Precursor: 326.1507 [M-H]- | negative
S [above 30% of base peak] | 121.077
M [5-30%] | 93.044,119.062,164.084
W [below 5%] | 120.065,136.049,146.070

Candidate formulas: C18H21N3O3 (-1.0 ppm), C12H26ClN3O5 (+5.7 ppm), C13H27FNO5P (-9.5 ppm); 36 CHNOPSFCl formulas within 10 ppm. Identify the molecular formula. C18H21N3O3. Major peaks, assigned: 164.084 C8H10N3O-; 121.077 C7H9N2-; 119.062 C7H7N2-. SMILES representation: CC(CNC(=O)c1cnn2c1CCCC2)(C(=O)O)c1ccccc1. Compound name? 2-methyl-2-phenyl-3-({4H,5H,6H,7H-pyrazolo[1,5-a]pyridin-3-yl}formamido)propanoic acid. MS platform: Bruker timsTOF Pro 2. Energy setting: 60 eV. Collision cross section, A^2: 265.9.
